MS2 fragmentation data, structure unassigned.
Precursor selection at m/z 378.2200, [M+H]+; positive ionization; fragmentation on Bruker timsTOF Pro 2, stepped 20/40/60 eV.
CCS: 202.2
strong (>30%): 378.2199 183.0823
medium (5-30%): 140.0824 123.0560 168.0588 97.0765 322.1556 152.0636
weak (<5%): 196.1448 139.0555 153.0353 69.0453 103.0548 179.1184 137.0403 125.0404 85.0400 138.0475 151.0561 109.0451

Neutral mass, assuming [M+H]+: 378.2200 - 1.0073 = 377.2127 Da.
Of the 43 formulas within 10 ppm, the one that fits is C20H28FN3O3 (+3.3 ppm, RDBE 8).
The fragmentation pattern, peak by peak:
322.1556 C16H21FN3O3+, loss of butene (C4H8)
183.0823 C10H12FO2+, loss of C10H17N3O
97.0765 C5H9N2+, loss of C15H20FNO3
Product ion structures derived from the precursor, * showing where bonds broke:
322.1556 *n1ncc(C(=O)NC(C)c2cc(OC)c(OC)cc2F)c1CC
183.0823 *C(C)c1cc(OC)c(OC)cc1F
97.0765 *c1cnn(*)c1CC
Confirmed: c1(OC)cc(F)c(C(C)NC(=O)c2cnn(CC(C)C)c2CC)cc1OC (C20H28FN3O3).
